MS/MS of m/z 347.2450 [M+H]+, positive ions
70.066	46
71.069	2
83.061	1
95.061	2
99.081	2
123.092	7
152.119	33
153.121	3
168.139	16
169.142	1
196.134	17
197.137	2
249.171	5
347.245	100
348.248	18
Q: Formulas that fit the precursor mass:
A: C12H30N10S (+0.5 ppm), C19H30N4O2 (+2.4 ppm), C9H28F2N10O2 (+3.6 ppm), C19H38OS2 (+3.8 ppm), C14H30F4N4O (+6.2 ppm); 16 CHNOPSFCl formulas within 10 ppm
Q: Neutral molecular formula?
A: C19H30N4O2
Q: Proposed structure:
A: Cn1ccnc1C1CCN(C(=O)C2CCCN2C(=O)CC(C)(C)C)C1
Q: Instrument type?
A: Bruker timsTOF Pro 2
Q: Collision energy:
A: 20/40/60 eV combined
Q: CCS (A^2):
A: 183.2
